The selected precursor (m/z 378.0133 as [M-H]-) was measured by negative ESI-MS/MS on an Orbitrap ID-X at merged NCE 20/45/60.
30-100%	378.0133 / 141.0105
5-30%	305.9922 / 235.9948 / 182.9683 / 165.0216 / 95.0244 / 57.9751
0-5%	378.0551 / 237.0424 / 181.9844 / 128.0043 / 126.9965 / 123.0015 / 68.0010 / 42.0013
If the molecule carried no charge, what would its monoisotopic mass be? 379.0216. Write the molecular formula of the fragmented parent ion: C16H13ClN3O2S2-. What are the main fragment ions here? 305.9922 C13H9ClN3S2-. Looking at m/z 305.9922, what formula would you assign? C13H9ClN3S2-. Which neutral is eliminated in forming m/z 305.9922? C3H4O2. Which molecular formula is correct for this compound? C16H14ClN3O2S2. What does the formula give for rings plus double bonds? 11. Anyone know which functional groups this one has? amide; benzene ring; thiophene; aryl chloride. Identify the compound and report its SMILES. Cc1cc(Cl)ccc1OC(C)C(=O)Nc1nnc(-c2cccs2)s1. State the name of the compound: 2-(4-chloro-2-methylphenoxy)-N-(5-thien-2-yl-1,3,4-thiadiazol-2-yl)propanamide.
